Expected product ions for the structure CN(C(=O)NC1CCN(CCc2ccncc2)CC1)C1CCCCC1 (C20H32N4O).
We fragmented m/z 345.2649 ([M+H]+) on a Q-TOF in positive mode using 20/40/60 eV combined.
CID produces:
345.265 21
252.207 100
232.145 75
209.165 28
189.139 8
140.108 48
139.087 29
114.129 15
106.066 9
96.081 2
83.086 53
CCS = 184.5
